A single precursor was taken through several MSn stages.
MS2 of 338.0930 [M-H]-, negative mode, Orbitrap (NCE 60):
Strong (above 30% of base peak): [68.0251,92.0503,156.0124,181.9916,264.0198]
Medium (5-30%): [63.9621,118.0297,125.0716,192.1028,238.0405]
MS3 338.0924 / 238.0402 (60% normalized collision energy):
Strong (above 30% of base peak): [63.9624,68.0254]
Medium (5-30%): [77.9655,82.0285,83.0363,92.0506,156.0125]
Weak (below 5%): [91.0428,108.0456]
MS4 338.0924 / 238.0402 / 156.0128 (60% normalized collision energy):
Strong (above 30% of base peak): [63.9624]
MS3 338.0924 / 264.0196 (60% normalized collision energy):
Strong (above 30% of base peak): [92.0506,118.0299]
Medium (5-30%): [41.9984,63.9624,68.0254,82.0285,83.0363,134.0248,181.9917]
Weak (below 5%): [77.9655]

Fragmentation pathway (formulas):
C13H16N5O4S-, minus C5H8O2 gives C8H8N5O2S-, minus C2H2N4 gives C6H6NO2S-
C13H16N5O4S-, minus C4H10O gives C9H6N5O3S-
1. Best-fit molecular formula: C13H17N5O4S
2. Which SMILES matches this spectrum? CCCCOC(=O)Nc1ccc(S(=O)(=O)Nn2cnnc2)cc1
